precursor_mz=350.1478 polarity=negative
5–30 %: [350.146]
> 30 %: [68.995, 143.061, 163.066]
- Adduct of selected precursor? [M-H]-
- Candidate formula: C18H20F3N3O
- Peak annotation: 163.066 C9H8FN2-; 143.061 C9H7N2-; 68.995 CF3-
- Structure, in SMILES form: c1ccccc1CCNC(=O)Cn1nc(C(F)(F)F)c2c1CCCC2
- Structure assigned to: N-Phenethyl-2-(3-trifluoromethyl-4,5,6,7-tetrahydro-indazol-1-yl)-acetamide
- Instrument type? Orbitrap ID-X
- Collision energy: 60% (normalized)
